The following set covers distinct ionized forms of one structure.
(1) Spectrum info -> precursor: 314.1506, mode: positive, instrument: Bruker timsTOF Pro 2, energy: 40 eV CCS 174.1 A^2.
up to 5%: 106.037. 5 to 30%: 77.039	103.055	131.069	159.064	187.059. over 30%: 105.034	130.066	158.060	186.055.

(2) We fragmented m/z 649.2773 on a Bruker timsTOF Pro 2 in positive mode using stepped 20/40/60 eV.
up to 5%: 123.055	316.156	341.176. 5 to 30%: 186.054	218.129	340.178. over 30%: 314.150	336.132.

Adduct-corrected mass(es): 313.1433 from 314.1506 as [M+H]+; 313.1440 from 649.2773 as [2M+Na]+.
1. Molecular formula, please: C17H19N3O3
2. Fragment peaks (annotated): from the [2M+Na]+ precursor, 336.132 C17H19N3NaO3+, 186.054 C11H8NO2+, 123.055 C6H7N2O+
3. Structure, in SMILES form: Cc1nc(C(=O)N2CC(C)C(C(N)=O)C2)c(-c2ccccc2)o1
